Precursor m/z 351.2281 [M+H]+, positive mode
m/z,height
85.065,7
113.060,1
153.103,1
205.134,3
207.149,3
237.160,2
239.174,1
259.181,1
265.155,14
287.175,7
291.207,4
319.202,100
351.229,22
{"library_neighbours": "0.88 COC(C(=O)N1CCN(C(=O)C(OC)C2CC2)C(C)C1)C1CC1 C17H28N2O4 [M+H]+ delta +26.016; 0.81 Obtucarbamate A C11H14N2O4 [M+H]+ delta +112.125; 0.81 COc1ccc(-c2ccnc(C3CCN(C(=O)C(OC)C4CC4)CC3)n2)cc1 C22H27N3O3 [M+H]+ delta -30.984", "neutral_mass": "350.2206", "candidate_formulas": "C19H30N2O4 (+0.8 ppm), C12H27F5N6 (-2.6 ppm), C17H27FN6O (-6.3 ppm), C14H28F2N6O2 (-9.6 ppm); 26 CHNOPSFCl formulas within 10 ppm", "formula": "C19H30N2O4", "fragments": "319.202 C18H27N2O3+; 291.207 C17H27N2O2+; 287.175 C17H23N2O2+; 265.155 C14H21N2O3+; 207.149 C12H19N2O+; 205.134 C12H17N2O+; 85.065 C5H9O+", "neutral_losses": "CH4O (methanol) to 319.202", "smiles": "COC(C(=O)N1CC2CCCN(C(=O)C(OC)C3CC3)C2C1)C1CC1", "instrument": "Bruker timsTOF Pro 2", "collision_energy": "20 eV", "ccs": "183.9"}
